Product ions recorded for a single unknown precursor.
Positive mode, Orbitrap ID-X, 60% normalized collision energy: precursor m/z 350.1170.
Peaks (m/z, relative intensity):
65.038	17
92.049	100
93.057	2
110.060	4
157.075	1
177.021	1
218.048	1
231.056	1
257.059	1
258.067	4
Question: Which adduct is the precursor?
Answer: [M+H]+
Question: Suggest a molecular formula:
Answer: C19H16ClN5
Question: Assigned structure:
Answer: Cc1cc(NCc2cccnc2)n2ncc(-c3ccc(Cl)cc3)c2n1
